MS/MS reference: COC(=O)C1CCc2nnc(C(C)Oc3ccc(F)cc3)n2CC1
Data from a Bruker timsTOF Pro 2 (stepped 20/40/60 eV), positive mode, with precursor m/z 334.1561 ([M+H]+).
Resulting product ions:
**abundant [>30%]** 136.087 [C7H10N3+] / 137.095 / 164.119 / 223.133 / 334.157 [C17H21FN3O3+]
**less abundant [5-30%]** 122.072 / 162.103 / 222.125
**low abundance [<5%]** 150.103 [C8H12N3+]
